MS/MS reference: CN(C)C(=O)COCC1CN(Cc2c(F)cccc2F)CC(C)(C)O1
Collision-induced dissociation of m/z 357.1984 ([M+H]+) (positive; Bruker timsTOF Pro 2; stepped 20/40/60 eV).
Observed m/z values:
104.072 5 C4H10NO2+
126.092 5 C7H12NO+
127.036 58 C7H5F2+
146.082 6 C6H12NO3+
182.079 16 C10H10F2N+
230.164 8 C11H22N2O3+
357.200 100 C18H27F2N2O3+
Collision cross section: 180.2
